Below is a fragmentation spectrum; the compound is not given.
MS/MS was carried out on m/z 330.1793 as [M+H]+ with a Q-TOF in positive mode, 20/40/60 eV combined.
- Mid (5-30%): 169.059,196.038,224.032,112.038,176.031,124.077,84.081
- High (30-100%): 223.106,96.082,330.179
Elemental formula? C16H22F3N3O
What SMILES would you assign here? Cc1ccc(NC2CCN(CC(=O)NCC(F)(F)F)CC2)cc1
